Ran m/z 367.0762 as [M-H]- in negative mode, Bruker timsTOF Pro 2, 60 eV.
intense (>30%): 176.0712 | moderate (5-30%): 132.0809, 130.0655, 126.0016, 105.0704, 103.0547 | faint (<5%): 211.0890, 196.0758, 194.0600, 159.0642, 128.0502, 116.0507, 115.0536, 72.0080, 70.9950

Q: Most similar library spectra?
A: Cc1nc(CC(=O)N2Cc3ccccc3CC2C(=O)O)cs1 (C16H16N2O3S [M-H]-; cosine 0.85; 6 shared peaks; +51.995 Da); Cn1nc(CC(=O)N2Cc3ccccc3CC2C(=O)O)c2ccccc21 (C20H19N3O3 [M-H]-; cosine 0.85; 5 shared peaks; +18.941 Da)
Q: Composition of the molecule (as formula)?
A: C19H16N2O4S
Q: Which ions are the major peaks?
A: 176.0712 C10H10NO2-; 132.0809 C9H10N-; 130.0655 C9H8N-; 128.0502 C9H6N-; 126.0016 C5H4NOS-; 105.0704 C8H9-; 103.0547 C8H7-; 72.0080 C2H2NO2-
Q: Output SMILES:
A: O=C(O)C1Cc2ccccc2CN1C(=O)Cc1csc(-c2ccoc2)n1
